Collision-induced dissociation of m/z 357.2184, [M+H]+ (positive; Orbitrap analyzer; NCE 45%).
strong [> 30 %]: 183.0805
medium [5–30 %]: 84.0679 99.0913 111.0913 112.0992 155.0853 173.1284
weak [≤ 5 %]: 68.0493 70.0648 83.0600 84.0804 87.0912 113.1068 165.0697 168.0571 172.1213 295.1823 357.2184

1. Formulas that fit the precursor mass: C13H30ClFN6O2 (+2.4 ppm), C21H28N2O3 (+3.2 ppm), C12H33N6O2PS (-3.4 ppm), C18H32ClF3O (+4.9 ppm); 21 CHNOPSFCl formulas within 5 ppm
2. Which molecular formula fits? C21H28N2O3
3. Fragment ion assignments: 183.0805 C13H11O+, 173.1284 C8H17N2O2+, 111.0913 C6H11N2+, 99.0913 C5H11N2+, 84.0679 C4H8N2+
4. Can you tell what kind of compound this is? Benzenoids > Benzene and substituted derivatives > Diphenylethers
5. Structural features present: alcohol, tertiary amine, benzene ring, piperazine
6. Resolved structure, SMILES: OCCOCCN1CCN(Cc2cccc(Oc3ccccc3)c2)CC1
